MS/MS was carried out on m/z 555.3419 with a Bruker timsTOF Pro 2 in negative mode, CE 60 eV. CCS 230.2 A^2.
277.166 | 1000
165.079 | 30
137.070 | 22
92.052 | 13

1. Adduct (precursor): [2M-H]-
2. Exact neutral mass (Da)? 278.1743
3. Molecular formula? C14H22N4O2
4. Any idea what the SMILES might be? C1CCCC(CNC(=O)C2CCc3[nH]nnc3C2)C1O
